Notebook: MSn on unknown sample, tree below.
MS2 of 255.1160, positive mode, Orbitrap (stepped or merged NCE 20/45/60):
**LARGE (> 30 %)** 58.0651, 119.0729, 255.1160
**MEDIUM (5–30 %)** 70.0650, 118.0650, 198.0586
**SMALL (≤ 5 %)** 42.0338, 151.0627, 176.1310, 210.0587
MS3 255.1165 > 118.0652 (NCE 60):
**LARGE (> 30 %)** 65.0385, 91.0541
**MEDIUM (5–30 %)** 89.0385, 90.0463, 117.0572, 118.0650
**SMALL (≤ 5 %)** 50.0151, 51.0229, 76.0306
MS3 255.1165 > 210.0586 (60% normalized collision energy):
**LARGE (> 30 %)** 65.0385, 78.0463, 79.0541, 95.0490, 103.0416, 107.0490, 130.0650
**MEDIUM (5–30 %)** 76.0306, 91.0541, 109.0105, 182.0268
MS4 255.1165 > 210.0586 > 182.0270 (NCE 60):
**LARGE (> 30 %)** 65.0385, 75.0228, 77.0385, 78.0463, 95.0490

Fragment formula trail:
C12H19N2O2S+ -(C4H11NO2S)-> C8H8N+
C12H19N2O2S+ -(C2H7N)-> C10H12NO2S+ -(C2H4)-> C8H8NO2S+
Adduct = [M+H]+
Formula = C12H18N2O2S
Smiles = CN1CCN(c2ccc(S(C)(=O)=O)cc2)CC1
